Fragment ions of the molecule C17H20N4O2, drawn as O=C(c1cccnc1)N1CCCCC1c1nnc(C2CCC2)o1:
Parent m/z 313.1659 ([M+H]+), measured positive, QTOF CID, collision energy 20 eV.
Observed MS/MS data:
S (30-100%):
106.029,189.103
M (5-30%):
230.093,313.167
W (0-5%):
78.035
